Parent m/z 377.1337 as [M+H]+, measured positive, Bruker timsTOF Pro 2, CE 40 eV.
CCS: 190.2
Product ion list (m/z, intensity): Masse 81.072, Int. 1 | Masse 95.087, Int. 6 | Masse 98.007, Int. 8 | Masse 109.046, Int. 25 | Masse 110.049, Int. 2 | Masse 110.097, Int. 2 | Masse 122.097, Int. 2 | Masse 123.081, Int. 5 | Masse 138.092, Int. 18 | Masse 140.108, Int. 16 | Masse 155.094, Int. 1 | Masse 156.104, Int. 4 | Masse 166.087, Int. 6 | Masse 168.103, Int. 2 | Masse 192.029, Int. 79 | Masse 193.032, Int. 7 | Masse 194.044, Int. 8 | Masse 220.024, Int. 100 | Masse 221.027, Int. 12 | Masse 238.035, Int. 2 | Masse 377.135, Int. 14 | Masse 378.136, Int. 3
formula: C19H21FN2O3S
smiles: O=C(O)CCC1CCCCN1C(=O)c1cnc(Cc2ccc(F)cc2)s1
name: 3-(1-{2-[(4-fluorophenyl)methyl]-1,3-thiazole-5-carbonyl}piperidin-2-yl)propanoic acid
